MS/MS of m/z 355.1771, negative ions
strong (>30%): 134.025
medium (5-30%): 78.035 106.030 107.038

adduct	[M-H]-
formula	C19H24N4O3
fragments	134.025 C7H4NO2-; 106.030 C6H4NO-; 78.035 C5H4N-
smiles	Cc1noc(COc2ccc(NC(=O)CC3CC4CCC(C3)N4)cc2)n1
instrument	Bruker timsTOF Pro 2
collision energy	60 eV
ccs	202.7
